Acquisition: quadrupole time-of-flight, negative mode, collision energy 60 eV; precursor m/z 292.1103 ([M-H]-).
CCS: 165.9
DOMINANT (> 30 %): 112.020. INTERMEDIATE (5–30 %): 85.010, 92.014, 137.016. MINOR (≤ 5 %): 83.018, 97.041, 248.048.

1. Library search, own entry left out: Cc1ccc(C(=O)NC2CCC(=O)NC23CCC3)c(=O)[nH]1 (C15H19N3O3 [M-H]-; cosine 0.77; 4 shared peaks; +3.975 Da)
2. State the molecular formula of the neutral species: C14H16FN3O3
3. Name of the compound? 5-fluoro-2-hydroxy-N-{6-oxo-5-azaspiro[3.5]nonan-9-yl}pyridine-3-carboxamide
4. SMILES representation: O=C1CCC(NC(=O)c2cc(F)cnc2O)C2(CCC2)N1
